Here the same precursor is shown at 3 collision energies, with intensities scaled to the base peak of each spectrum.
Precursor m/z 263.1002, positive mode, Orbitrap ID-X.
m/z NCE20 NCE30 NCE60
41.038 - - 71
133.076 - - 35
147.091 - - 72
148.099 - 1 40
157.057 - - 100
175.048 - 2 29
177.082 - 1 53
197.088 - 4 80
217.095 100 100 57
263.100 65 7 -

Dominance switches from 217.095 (C10H12F3N2+) to 157.057 (C7H7F2N2+) across the collision energy range.
1. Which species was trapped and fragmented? [M+H]+
2. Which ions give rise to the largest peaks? 217.095 C10H12F3N2+, 197.088 C10H11F2N2+, 177.082 C10H10FN2+, 175.048 C7H6F3N2+, 157.057 C7H7F2N2+, 148.099 C9H12N2+, 147.091 C9H11N2+, 133.076 C8H9N2+
3. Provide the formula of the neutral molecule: C11H13F3N2O2
4. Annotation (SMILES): CCC(C(=O)O)n1nc(C(F)(F)F)c2c1CCC2
